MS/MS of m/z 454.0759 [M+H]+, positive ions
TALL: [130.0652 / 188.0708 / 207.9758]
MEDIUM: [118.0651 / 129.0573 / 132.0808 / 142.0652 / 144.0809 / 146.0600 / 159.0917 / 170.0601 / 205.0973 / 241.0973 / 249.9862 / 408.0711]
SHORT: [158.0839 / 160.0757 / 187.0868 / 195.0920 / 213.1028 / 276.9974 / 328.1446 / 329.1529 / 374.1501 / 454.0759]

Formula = C22H20BrN3O3
Fragments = 408.0711 C21H19BrN3O+, 207.9758 C9H7BrN+, 205.0973 C11H13N2O2+, 188.0708 C11H10NO2+, 159.0917 C10H11N2+, 132.0808 C9H10N+, 130.0652 C9H8N+, 129.0573 C9H7N+
Neutral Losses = CH2O2 (formic acid (or H2O + CO)) to 408.0711
Class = Organic acids and derivatives > Carboxylic acids and derivatives
Smiles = O=C(CCn1ccc2ccc(Br)cc21)NC(Cc1c[nH]c2ccccc12)C(=O)O
Instrument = Orbitrap ID-X
Collision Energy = NCE 20/30/60 merged
